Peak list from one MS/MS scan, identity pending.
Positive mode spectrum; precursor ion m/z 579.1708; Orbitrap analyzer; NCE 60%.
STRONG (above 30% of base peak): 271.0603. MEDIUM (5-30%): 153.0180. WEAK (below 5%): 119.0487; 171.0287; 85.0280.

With [M+H]+ as the ion type, we get M = 579.1708 - 1.0073 = 578.1635.
Even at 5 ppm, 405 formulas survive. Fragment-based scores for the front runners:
C27H30O14 -0.1 ppm, 100%
C23H26F4N4O9 -0.1 ppm, 100%
C21H23FN10O9 +0.3 ppm, 100%
C25H32F2O11S +0.3 ppm, 100%
Fragment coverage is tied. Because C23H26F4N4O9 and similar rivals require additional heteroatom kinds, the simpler C27H30O14 is chosen (-0.1 ppm; RDBE 13).
Fragment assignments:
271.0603 C15H11O5+, loss of C12H20O9
153.0180 C7H5O4+, loss of C20H26O10; flavonoid A-ring RDA ion (1,3A+)
Cleaved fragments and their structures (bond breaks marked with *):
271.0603 *Oc1cc(O)c2c(=O)cc(-c3ccc(O)cc3)oc2c1
Output: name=Rhoifolin; formula=C27H30O14; smiles=CC1OC(OC2C(Oc3cc(O)c4c(=O)cc(-c5ccc(O)cc5)oc4c3)OC(CO)C(O)C2O)C(O)C(O)C1O
Natural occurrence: Vicia faba, Citrus maxima, Trachelospermum jasminoides, Lonicera japonica and others
